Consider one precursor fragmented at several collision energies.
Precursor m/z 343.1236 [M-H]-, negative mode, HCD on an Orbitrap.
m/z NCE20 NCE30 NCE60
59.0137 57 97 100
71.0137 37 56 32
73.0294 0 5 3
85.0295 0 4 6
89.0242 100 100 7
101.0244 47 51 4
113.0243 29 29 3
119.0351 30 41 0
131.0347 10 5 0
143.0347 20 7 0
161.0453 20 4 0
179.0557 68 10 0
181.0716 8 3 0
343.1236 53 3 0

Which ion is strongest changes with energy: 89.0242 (C3H5O3-) at the low end, 59.0137 (C2H3O2-) at the high end.
Q: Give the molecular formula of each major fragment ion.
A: 179.0557 C6H11O6-; 161.0453 C6H9O5-; 143.0347 C6H7O4-; 119.0351 C4H7O4-; 113.0243 C5H5O3-; 101.0244 C4H5O3-; 89.0242 C3H5O3-; 71.0137 C3H3O2-
Q: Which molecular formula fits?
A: C12H24O11
Q: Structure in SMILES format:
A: OCC(O)C(O)C(OC1OC(CO)C(O)C(O)C1O)C(O)CO
